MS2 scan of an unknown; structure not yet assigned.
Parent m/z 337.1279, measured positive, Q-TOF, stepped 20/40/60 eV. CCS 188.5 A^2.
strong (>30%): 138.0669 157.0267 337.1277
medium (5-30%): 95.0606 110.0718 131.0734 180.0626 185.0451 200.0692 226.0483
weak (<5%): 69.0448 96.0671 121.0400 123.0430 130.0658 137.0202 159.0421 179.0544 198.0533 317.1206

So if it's [M+H]+, the molecule itself is 337.1279 - 1.0073 = 336.1206 Da.
formula_candidates=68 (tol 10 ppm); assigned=C16H15F3N4O; error=+2.5 ppm; rdbe=10
Working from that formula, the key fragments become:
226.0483 C11H7F3NO+, loss of C5H9N3
200.0692 C10H9F3N+, loss of C6H7N3O
138.0669 C6H8N3O+, loss of C10H8F3N
110.0718 C5H8N3+, loss of C11H8F3NO
95.0606 C5H7N2+, loss of C11H9F3N2O
Interpreted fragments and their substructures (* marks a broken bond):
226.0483 *C(=O)c1cc2cc(C(F)(F)F)ccc2n1C
200.0692 *c1cc2cc(C(F)(F)F)ccc2n1C
138.0669 *C(=O)Nc1c(C)n[nH]c1C
110.0718 *Nc1c(C)n[nH]c1C
Compound: Cc1n[nH]c(C)c1NC(=O)c1cc2cc(C(F)(F)F)ccc2n1C; Formula: C16H15F3N4O
